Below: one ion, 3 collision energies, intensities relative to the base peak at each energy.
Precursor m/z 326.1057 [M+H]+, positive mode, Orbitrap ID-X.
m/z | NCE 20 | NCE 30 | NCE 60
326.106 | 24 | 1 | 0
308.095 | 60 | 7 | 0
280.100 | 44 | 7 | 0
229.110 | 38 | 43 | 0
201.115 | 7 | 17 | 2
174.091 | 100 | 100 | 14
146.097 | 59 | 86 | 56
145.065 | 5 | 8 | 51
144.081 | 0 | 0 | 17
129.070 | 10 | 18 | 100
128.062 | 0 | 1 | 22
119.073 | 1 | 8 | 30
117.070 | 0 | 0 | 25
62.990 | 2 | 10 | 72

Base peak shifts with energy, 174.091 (C11H12NO+) first, then 129.070 (C10H9+) at the top of the ramp.
- Fragment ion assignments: 308.095 C15H18NO4S+; 280.100 C14H18NO3S+; 229.110 C14H15NO2+; 201.115 C13H15NO+; 174.091 C11H12NO+; 146.097 C10H12N+; 145.065 C10H9O+; 144.081 C10H10N+
- Empirical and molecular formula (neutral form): C15H19NO5S
- Propose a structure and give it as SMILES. CC(C(=O)N1CC(C(=O)O)C(c2ccccc2)C1)S(C)(=O)=O
